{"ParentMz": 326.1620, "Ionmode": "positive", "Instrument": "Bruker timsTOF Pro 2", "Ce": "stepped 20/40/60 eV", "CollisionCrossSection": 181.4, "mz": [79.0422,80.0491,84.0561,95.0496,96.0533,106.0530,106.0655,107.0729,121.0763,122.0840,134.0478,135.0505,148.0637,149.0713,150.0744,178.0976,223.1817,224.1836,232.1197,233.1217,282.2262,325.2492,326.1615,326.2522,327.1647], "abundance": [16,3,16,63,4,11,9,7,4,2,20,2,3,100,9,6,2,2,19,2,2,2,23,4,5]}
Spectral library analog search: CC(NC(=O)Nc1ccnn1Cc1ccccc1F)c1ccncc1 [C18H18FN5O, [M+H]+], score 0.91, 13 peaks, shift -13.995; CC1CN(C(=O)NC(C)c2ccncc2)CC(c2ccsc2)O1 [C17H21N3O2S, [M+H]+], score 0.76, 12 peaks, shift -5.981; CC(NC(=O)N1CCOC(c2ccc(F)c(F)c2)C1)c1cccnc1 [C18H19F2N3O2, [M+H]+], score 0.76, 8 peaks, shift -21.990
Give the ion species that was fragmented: [M+H]+
What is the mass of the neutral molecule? 325.1539
Give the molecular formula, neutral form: C17H19N5O2
Functional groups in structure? urea; pyridine; furan; pyrazole
Structure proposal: Cc1ccc(Cn2nccc2NC(=O)NC(C)c2ccncc2)o1
